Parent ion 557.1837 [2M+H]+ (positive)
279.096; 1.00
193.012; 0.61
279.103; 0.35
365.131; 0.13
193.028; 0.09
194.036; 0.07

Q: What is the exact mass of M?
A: 278.0889
Q: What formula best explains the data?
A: C14H15FN2OS
Q: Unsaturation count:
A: 8
Q: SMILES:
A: Cc1c(C(=O)N2CCC(N)C2)sc2cccc(F)c12
Q: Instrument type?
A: Bruker timsTOF Pro 2
Q: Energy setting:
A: 40 eV
Q: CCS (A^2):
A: 224.1
